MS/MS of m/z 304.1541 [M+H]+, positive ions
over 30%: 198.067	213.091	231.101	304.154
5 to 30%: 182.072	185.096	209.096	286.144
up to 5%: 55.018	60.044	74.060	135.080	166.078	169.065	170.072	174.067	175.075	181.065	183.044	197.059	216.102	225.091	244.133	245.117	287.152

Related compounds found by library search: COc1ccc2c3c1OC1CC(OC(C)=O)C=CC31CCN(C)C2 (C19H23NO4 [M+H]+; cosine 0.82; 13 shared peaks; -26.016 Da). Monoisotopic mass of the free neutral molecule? 303.1471. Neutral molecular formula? C17H21NO4. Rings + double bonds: 8. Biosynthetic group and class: Alkaloids > Tyrosine alkaloids > Amarylidaceae alkaloids. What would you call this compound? Galanthamine N-Oxide. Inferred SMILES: COc1ccc2c3c1OC1CC(O)C=CC31CC[N+](C)([O-])C2. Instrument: Orbitrap ID-X. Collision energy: merged NCE 20/30/60.
